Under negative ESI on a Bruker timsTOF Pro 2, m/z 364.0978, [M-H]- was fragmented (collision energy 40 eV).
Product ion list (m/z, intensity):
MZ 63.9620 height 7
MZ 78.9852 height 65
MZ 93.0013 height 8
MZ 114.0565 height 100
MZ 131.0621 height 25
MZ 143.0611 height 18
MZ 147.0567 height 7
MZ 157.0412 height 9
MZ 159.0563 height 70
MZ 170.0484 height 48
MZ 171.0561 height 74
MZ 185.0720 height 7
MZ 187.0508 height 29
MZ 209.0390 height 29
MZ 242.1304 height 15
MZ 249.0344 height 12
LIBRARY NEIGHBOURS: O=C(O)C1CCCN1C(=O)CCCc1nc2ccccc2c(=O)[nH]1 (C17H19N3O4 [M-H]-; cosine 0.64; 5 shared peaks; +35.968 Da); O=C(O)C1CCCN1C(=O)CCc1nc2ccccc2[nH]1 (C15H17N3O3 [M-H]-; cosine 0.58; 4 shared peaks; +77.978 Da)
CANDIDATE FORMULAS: C16H19N3O5S (+1.5 ppm), C13H18ClF2N5O3 (-4.2 ppm), C16H20ClN5OS (-7.2 ppm); 110 CHNOPSFCl formulas within 10 ppm
FORMULA: C16H19N3O5S
PRECURSOR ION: C16H18N3O5S-
FRAGMENTS: 171.0561 C10H7N2O-, 159.0563 C9H7N2O-, 114.0565 C5H8NO2-
RDBE: 9
SMILES: CS(=O)(=O)Cc1nc2ccccc2n1CC(=O)N1CCCC1C(=O)O
